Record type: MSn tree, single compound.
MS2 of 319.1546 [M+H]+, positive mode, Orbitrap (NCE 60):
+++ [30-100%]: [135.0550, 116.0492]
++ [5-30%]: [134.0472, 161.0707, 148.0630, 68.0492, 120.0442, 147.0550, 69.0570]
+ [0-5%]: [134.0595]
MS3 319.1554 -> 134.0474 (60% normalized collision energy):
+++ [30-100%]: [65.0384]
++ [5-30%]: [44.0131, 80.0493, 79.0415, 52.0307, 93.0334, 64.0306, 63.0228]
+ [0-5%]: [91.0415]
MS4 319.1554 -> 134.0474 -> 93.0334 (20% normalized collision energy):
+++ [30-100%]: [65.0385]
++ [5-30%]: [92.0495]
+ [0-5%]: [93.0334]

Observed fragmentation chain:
C19H19N4O+ -(C12H13N2)-> C7H6N2O+ -(CHN2)-> C6H5O+
FORMULA: C19H18N4O
SMILES: N#Cc1cccc(CN2CCN(c3nc4ccccc4o3)CC2)c1
NAME: 3-{[4-(1,3-benzoxazol-2-yl)piperazin-1-yl]methyl}benzonitrile
